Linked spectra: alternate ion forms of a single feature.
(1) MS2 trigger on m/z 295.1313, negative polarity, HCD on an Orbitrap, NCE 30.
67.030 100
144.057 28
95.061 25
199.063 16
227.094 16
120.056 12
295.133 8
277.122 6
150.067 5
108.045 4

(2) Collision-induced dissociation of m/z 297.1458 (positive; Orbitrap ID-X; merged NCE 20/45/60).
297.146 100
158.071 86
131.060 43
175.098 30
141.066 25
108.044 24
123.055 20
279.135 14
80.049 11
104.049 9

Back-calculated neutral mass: 296.1386 from 295.1313 as [M-H]-, 296.1385 from 297.1458 as [M+H]+.
- What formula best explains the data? C15H16N6O
- Which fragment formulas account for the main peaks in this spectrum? from the [M+H]+ precursor, 279.135 C15H15N6+; 175.098 C9H11N4+; 158.071 C9H8N3+; 123.055 C6H7N2O+; 108.044 C6H6NO+
- Candidate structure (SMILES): CCc1cc(C(=O)NCc2cccnc2-n2ccnc2)n[nH]1
